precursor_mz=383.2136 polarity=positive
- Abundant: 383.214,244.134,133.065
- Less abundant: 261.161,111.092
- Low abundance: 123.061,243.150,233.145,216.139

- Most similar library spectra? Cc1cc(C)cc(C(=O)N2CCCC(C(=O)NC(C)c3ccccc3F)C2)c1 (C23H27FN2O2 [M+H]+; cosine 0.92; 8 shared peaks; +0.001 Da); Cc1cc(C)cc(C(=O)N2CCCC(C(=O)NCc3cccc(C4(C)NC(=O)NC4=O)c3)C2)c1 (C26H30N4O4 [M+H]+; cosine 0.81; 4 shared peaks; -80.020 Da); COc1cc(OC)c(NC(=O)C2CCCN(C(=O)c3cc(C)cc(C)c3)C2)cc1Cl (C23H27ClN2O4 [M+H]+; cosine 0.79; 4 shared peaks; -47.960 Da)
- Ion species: [M+H]+
- Which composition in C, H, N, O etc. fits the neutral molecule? C23H27FN2O2
- Which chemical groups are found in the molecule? amide; benzene ring; piperidine; aryl fluoride
- Which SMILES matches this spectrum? Cc1cc(C)cc(C(=O)N2CCCC(C(=O)NC(C)c3cccc(F)c3)C2)c1
- Compound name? 1-(3,5-dimethylbenzoyl)-N-[1-(3-fluorophenyl)ethyl]piperidine-3-carboxamide
- Which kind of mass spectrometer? Bruker timsTOF Pro 2
- CE: 20 eV
- CCS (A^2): 202.3
